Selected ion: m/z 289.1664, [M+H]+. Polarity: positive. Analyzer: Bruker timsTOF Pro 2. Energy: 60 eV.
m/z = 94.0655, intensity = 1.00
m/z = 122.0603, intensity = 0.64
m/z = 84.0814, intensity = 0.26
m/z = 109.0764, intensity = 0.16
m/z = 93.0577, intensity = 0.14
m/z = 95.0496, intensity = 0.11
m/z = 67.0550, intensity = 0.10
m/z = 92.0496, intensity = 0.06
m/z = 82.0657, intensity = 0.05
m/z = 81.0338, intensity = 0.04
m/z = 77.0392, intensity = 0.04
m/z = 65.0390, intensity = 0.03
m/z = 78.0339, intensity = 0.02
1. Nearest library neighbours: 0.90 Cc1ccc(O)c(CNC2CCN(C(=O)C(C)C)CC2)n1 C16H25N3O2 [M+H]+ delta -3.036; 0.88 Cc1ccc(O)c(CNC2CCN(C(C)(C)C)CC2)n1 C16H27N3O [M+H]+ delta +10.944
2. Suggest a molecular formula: C15H20N4O2
3. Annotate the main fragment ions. 122.0603 C7H8NO+; 109.0764 C6H9N2+; 94.0655 C6H8N+; 93.0577 C6H7N+; 92.0496 C6H6N+; 84.0814 C5H10N+; 82.0657 C5H8N+; 67.0550 C5H7+
4. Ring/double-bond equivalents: 8
5. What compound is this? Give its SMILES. Cc1ccc(O)c(CNC2(c3noc(C)n3)CCCC2)n1
